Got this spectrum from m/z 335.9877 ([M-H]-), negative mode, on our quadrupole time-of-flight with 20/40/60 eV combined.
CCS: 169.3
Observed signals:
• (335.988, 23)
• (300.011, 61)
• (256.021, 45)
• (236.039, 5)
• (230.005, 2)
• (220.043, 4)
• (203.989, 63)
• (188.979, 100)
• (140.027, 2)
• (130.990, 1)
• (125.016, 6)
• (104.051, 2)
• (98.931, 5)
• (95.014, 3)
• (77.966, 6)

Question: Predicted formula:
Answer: C12H13Cl2NO4S
Question: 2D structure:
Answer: C=C(Cl)CC(NS(=O)(=O)c1ccc(C)cc1Cl)C(=O)O
